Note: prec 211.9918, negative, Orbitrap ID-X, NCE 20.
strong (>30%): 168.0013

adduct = [M-H]-
formula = C9H5ClFNO2
smiles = O=C(O)c1[nH]c2ccc(F)cc2c1Cl
